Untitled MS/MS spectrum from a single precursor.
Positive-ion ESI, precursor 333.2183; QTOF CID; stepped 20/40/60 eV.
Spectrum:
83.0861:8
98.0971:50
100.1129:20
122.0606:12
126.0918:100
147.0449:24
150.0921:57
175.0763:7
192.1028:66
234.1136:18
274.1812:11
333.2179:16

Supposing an [M+H]+ ion, M works out to 333.2183 - 1.0073 = 332.2110 Da.
19 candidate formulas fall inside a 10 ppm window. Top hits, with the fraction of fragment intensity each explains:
C19H28N2O3 +3.1 ppm, 100%
C13H29N6O2P +6.2 ppm, 69%
C12H25FN8O2 +7.7 ppm, 69%
Looks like C19H28N2O3 is the answer: fragments fit, +3.1 ppm, RDBE 7.
Key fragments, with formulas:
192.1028 C11H14NO2+, loss of C8H15NO
150.0921 C9H12NO+, loss of C10H17NO2
147.0449 C9H7O2+, loss of C10H22N2O
126.0918 C7H12NO+, loss of C12H17NO2
98.0971 C6H12N+, loss of C13H17NO3
The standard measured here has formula C19H28N2O3 and structure CCOc1ccccc1C(CC(=O)N1CCCCC1C)NC(C)=O.
